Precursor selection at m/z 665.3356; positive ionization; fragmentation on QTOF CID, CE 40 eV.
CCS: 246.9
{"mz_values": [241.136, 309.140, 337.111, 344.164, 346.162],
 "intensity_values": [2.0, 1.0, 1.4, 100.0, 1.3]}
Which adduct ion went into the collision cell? [2M+Na]+. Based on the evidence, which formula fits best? C21H23NO2.
